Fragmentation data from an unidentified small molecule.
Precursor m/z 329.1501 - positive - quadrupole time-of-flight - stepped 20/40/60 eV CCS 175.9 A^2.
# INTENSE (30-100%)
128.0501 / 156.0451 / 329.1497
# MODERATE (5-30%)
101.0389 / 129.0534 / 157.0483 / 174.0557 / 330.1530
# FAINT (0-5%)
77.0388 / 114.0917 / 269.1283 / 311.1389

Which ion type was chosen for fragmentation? [M+H]+
What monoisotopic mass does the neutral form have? 328.1423
What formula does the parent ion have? C18H21N2O4+
Exercise: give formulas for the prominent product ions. 156.0451 C10H6NO+; 128.0501 C9H6N+
What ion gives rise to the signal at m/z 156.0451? C10H6NO+
The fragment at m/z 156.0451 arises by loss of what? C8H15NO3
Are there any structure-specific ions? 77.0388 = phenyl
Elemental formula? C18H20N2O4
What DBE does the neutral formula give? 10
Detected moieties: carboxylic acid; amide; benzene ring; pyridine
Title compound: 3-[1-(isoquinolin-4-yl)-N-[(oxolan-2-yl)methyl]formamido]propanoic acid
Assigned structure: O=C(O)CCN(CC1CCCO1)C(=O)c1cncc2ccccc12
